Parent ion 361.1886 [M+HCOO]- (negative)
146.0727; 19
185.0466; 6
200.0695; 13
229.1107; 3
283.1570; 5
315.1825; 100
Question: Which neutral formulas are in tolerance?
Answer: C17H24N4O2 (+1.5 ppm), C14H25FN4O3 (-2.1 ppm), C17H32OS2 (+3.0 ppm), C15H29N2O3P (-3.7 ppm), C15H23F3N4 (+9.2 ppm); 19 CHNOPSFCl formulas within 10 ppm
Question: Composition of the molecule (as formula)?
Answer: C17H24N4O2
Question: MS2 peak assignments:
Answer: 315.1825 C17H23N4O2-, 283.1570 C16H19N4O-, 185.0466 C9H5N4O-, 146.0727 C8H8N3-
Question: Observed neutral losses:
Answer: CH2O2 (formic acid from the adduct) to 315.1825
Question: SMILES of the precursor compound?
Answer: C1(OC)C(C)C(NC(=O)c2cnc3c(c2)c(C)nn3C)C1(C)C
Question: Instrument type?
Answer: Bruker timsTOF Pro 2
Question: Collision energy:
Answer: stepped 20/40/60 eV
Question: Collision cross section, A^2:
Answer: 190.0
